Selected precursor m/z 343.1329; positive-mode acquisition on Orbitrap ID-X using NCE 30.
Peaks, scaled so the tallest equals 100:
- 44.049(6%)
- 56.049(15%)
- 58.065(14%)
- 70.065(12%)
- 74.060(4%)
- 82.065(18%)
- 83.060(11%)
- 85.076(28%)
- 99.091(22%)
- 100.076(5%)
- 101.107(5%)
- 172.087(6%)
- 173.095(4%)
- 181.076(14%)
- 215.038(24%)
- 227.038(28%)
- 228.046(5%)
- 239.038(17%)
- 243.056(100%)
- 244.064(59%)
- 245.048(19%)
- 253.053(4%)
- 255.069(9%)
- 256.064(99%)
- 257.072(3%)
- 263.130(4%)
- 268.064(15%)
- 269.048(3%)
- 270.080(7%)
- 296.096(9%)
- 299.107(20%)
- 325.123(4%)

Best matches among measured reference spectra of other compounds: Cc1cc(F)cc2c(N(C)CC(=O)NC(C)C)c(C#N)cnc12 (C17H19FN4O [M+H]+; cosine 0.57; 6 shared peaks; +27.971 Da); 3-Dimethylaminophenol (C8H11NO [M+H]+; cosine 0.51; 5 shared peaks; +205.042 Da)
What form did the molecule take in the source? [M+H]+
Chemical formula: C18H19ClN4O
Neutral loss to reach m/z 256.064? C4H9NO
Compound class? Organoheterocyclic compounds > Benzodiazepines > Dibenzodiazepines
Structure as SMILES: C[N+]1([O-])CCN(C2=Nc3cc(Cl)ccc3Nc3ccccc32)CC1
Assigned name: Clozapine N-oxide
